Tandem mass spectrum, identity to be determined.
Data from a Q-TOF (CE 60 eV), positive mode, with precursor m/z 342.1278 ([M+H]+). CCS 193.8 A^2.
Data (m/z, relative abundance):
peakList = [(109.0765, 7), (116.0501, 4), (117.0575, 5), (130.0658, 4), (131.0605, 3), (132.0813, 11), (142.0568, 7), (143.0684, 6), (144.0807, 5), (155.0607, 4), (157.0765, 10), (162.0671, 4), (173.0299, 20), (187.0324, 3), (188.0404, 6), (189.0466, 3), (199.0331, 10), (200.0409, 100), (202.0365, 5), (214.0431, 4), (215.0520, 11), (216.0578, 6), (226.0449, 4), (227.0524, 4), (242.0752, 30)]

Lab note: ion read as [M+H]+, so M = 342.1278 - 1.0073 = 341.1205 Da.
formula_candidates=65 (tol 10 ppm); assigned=C18H19N3O2S; error=+2.1 ppm; rdbe=11
Candidate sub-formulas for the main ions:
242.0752 C13H12N3S+, loss of C5H8O2
216.0578 C11H10N3S+, loss of C7H10O2
200.0409 C11H8N2S+, loss of C7H12NO2
199.0331 C11H7N2S+, loss of C7H13NO2
132.0813 C9H10N+, loss of C9H10N2O2S
The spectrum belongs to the C18H19N3O2S compound CC(OCC1CC1)C(=O)Nc1ccc(-c2cn3ccsc3n2)cc1.
